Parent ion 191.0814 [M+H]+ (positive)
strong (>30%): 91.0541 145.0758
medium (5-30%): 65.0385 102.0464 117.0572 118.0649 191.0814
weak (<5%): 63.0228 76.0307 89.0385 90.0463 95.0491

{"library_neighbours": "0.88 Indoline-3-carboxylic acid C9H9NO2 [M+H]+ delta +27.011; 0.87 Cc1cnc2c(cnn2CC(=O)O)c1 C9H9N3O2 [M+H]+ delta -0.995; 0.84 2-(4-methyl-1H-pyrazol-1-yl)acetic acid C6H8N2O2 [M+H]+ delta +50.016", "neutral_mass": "190.0742", "candidate_formulas": "C10H10N2O2 (-0.5 ppm), C5H11ClN6 (+4.0 ppm)", "formula": "C10H10N2O2", "groups": "carboxylic acid; benzene ring; pyrazole", "smiles": "c1(CC(=O)O)nn(C)c2ccccc12", "name": "2-(1-methyl-1H-indazol-3-yl)acetic acid", "instrument": "Orbitrap ID-X, MSn scans merged into one pseudo-MS2", "collision_energy": "merged NCE 15/20/40/60"}
